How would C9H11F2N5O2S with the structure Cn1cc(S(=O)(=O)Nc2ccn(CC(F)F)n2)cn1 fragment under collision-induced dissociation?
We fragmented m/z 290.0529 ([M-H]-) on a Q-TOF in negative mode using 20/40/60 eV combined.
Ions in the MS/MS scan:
81.0461 [29.4] "C4H5N2-"
145.0081 [37.0] "C4H5N2O2S-"
185.0135 [2.5]
209.0065 [4.7]
224.0255 [5.5] "C7H6N5O2S-"
225.0328 [15.3] "C7H7N5O2S-"
270.0474 [8.3] "C9H9FN5O2S-"
290.0536 [100.0] "C9H10F2N5O2S-"
Ion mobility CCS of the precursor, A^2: 162.2
